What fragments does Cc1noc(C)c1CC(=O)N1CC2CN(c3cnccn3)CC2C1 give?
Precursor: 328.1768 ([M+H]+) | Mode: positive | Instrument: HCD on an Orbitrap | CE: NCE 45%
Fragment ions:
{"peak_mz": [44.0494,68.0493,82.0649,96.0806,108.0555,110.0598,122.0711,124.0755,138.0548,148.0868,158.0711,160.0867,165.1022,189.1134,191.1290,328.1768], "i": [14,25,5,7,3,63,14,7,8,4,3,3,8,7,100,13]}
